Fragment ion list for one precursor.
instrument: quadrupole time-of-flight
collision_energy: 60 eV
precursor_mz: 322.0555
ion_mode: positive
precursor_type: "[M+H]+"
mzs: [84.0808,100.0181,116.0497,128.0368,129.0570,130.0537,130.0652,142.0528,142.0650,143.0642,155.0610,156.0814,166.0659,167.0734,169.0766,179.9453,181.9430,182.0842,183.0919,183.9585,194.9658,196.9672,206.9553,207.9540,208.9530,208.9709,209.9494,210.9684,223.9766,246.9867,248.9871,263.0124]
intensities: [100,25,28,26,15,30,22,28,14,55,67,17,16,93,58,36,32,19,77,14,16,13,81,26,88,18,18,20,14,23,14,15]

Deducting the [M+H]+ adduct from the precursor gives 322.0555 - 1.0073 = 321.0482 Da.
Allowing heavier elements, C14H16BrN3O fits at +1.7 ppm (RDBE 8).
Taking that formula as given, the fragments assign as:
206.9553 C8H4BrN2+, loss of C6H13NO
183.0919 C12H11N2+, loss of C2H6BrNO
179.9453 C7H3BrN+, loss of C7H14N2O
169.0766 C11H9N2+, loss of C3H8BrNO
167.0734 C12H9N+, loss of C2H8BrN2O
155.0610 C10H7N2+, loss of C4H10BrNO
84.0808 C5H10N+, loss of C9H7BrN2O; tetrahydropyridinium (piperidine type)
ID: CC(=O)NC1CCCN(c2ccc(Br)cc2C#N)C1  FORMULA: C14H16BrN3O
